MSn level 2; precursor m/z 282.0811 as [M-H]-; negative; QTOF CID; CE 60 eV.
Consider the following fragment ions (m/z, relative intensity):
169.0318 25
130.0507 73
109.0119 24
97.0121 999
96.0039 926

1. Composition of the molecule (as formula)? C13H17NO4S
2. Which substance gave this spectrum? 4-[4-(thiophen-2-yl)butanoyl]morpholine-3-carboxylic acid
3. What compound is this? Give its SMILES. O=C(O)C1COCCN1C(=O)CCCc1cccs1
